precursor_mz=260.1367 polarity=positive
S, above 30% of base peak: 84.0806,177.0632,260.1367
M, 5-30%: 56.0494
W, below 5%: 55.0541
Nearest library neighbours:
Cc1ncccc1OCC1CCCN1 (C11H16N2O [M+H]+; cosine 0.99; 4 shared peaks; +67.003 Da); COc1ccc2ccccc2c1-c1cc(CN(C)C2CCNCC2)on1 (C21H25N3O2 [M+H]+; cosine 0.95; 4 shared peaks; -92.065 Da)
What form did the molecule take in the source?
[M+H]+
Formula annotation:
C12H16F3N3
Top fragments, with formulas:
177.0632 C7H8F3N2+; 84.0806 C5H10N+; 56.0494 C3H6N+
Proposed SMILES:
CN(c1ccnc(C(F)(F)F)c1)C1CCNCC1
MS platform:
Orbitrap ID-X
CE:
NCE 15
